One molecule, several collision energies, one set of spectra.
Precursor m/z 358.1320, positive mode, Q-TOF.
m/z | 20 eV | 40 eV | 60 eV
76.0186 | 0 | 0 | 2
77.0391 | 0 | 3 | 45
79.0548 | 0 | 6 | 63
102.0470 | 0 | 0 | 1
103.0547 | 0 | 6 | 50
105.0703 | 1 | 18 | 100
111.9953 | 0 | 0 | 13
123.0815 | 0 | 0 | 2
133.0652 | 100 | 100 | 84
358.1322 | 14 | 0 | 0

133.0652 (C9H9O+) is most intense at low collision energy but is overtaken by 105.0703 (C8H9+) at high collision energy.
{"adduct": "[M+H]+", "fragments": "133.0652 C9H9O+; 111.9953 C5H3ClN+; 105.0703 C8H9+; 103.0547 C8H7+; 79.0548 C6H7+; 77.0391 C6H5+", "formula": "C19H20ClN3O2", "smiles": "CCc1ccc(C(=O)N2CCN(C(=O)c3ccc(Cl)cn3)CC2)cc1", "name": "1-(5-chloropyridine-2-carbonyl)-4-(4-ethylbenzoyl)piperazine"}
